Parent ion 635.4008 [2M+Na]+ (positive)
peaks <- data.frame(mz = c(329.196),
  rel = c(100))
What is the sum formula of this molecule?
C16H26N4O2
Which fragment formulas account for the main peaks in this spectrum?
329.196 C16H26N4NaO2+
MS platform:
Bruker timsTOF Pro 2
Energy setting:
20 eV
CCS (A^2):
260.3
